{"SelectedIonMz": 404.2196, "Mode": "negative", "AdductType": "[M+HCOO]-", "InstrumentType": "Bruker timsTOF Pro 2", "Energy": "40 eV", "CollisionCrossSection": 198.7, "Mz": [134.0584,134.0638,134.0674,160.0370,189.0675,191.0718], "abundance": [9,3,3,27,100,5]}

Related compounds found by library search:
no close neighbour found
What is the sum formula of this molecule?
C20H29N3O3
Neutral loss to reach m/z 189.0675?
C11H21NO3
Compute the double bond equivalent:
8
Resolved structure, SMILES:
NC(=O)c1cccc(CCNC(=O)N2CCC(OC3CCCC3)CC2)c1
